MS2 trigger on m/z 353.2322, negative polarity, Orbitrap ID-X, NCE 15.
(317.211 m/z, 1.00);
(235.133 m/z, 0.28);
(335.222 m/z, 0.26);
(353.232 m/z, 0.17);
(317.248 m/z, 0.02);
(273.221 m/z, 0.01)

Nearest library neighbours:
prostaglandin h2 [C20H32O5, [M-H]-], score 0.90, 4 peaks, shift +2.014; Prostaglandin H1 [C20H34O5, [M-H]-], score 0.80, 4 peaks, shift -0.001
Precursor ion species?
[M-H]-
Possible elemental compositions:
C14H35N4O4P (-0.3 ppm), C14H27FN10 (-2.7 ppm), C20H34O5 (-3.2 ppm); 12 CHNOPSFCl formulas within 5 ppm
State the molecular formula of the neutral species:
C20H34O5
Compound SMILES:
CCCCCC(O)C=CC1C(O)CC(=O)C1CCCCCCC(=O)O
Compound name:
alprostadil
